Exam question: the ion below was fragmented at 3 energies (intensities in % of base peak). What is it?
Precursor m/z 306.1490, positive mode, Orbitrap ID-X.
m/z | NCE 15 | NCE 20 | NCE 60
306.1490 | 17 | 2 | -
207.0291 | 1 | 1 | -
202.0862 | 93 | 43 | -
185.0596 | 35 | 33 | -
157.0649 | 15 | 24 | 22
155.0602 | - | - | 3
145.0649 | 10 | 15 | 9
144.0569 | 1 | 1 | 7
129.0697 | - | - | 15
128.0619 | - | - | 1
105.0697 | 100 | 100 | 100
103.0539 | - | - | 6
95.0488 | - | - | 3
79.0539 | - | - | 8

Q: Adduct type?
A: [M+H]+
Q: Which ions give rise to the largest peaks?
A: 202.0862 C12H12NO2+; 185.0596 C12H9O2+; 157.0649 C11H9O+; 145.0649 C10H9O+; 129.0697 C10H9+; 105.0697 C8H9+
Q: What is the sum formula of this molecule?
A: C20H19NO2
Q: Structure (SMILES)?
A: CC(NC(=O)COc1cccc2ccccc12)c1ccccc1
